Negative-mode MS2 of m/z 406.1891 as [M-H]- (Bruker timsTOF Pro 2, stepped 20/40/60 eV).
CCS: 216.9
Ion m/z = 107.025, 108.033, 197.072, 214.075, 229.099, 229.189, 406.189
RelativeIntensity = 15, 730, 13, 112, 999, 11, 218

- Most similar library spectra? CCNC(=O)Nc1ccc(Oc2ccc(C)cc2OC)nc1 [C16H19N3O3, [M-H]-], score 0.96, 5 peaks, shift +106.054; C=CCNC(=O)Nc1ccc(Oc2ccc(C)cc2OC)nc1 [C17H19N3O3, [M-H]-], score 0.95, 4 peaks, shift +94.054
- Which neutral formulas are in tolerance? C22H25N5O3 (+1.6 ppm), C16H32F3NO5S (+2.6 ppm), C12H23F6N9 (-4.1 ppm), C20H35Cl2NO3 (-7.4 ppm); 86 CHNOPSFCl formulas within 10 ppm
- From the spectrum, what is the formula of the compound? C22H25N5O3
- What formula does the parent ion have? C22H24N5O3-
- Annotate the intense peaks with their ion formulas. 229.099 C13H13N2O2-
- Annotated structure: c1(Oc2ccc(C)cc2OC)ccc(NC(=O)NCc2cccnc2N(C)C)cn1
- Known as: 1-{[2-(dimethylamino)pyridin-3-yl]methyl}-3-[6-(2-methoxy-4-methylphenoxy)pyridin-3-yl]urea
